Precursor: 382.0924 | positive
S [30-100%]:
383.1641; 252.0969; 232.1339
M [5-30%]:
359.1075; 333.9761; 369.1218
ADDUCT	[M+H]+
FORMULA	C15H18F3NO5S
SMILES	O=C(O)C(NS(=O)(=O)CC1CCCCO1)c1cccc(C(F)(F)F)c1
INSTRUMENT	Bruker timsTOF Pro 2
COLLISION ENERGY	20 eV
CCS	189.1
